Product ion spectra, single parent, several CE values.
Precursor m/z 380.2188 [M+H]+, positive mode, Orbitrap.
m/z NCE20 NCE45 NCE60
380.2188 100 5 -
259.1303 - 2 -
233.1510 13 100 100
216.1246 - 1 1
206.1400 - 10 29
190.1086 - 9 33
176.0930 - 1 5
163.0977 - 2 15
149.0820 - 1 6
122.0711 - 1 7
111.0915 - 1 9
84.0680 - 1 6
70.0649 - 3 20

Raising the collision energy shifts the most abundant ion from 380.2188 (C20H26N7O+) to 233.1510 (C11H17N6+).
1. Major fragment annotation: 233.1510 C11H17N6+; 206.1400 C10H16N5+; 190.1086 C9H12N5+; 70.0649 C4H8N+
2. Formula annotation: C20H25N7O
3. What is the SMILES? CCc1ccc(NC(=O)N2CCN(c3cnn4c(CC)nnc4c3)CC2)cc1
4. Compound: 4-{3-ETHYL-[1,2,4]TRIAZOLO[4,3-B]PYRIDAZIN-7-YL}-N-(4-ETHYLPHENYL)PIPERAZINE-1-CARBOXAMIDE
